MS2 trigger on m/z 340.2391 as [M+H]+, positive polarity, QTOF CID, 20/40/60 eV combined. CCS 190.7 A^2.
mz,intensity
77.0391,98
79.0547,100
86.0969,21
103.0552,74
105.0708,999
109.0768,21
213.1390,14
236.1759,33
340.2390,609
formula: C21H29N3O
smiles: Cc1ccc(Cn2nc(C)c(CCC(=O)N3CCCCC3)c2C)cc1
name: 3-{3,5-dimethyl-1-[(4-methylphenyl)methyl]-1H-pyrazol-4-yl}-1-(piperidin-1-yl)propan-1-one
